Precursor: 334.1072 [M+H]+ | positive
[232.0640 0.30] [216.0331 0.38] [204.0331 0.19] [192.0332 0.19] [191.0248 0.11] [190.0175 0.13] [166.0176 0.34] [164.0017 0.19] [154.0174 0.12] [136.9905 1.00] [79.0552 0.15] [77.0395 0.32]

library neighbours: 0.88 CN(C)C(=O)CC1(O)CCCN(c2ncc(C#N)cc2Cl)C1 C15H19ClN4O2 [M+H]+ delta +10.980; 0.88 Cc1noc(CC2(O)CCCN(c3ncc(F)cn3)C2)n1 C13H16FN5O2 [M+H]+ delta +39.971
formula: C15H16ClN5O2
fragments: 232.0640 C12H11ClN3+; 216.0331 C11H7ClN3+; 166.0176 C7H5ClN3+; 164.0017 C7H3ClN3+; 136.9905 C6H2ClN2+
smiles: Cc1noc(CC2(O)CCCN(c3ccc(Cl)c(C#N)n3)C2)n1
instrument: Bruker timsTOF Pro 2
collision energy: 60 eV
ccs: 171.3
